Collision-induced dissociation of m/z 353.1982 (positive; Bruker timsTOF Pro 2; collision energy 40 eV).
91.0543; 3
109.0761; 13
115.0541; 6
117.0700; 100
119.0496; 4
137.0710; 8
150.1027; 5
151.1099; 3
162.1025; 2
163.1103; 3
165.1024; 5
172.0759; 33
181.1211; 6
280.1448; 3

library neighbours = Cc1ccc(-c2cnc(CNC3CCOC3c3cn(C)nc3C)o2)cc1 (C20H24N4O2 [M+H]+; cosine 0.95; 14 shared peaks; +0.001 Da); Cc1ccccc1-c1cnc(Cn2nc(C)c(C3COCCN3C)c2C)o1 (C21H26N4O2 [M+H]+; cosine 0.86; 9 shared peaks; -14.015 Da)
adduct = [M+H]+
neutral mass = 352.1899
candidate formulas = C10H25FN10OS (-2.4 ppm), C20H24N4O2 (+2.8 ppm), C10H22F2N10O2 (+4.0 ppm), C13H21FN10O (+7.2 ppm), C13H29N4O5P (+9.6 ppm); 39 CHNOPSFCl formulas within 10 ppm
formula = C20H24N4O2
fragments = 172.0759 C11H10NO+; 165.1024 C9H13N2O+; 150.1027 C8H12N3+; 137.0710 C7H9N2O+; 109.0761 C6H9N2+; 91.0543 C7H7+
smiles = Cc1ccc(-c2cnc(CNC3CCOC3c3cnn(C)c3C)o2)cc1
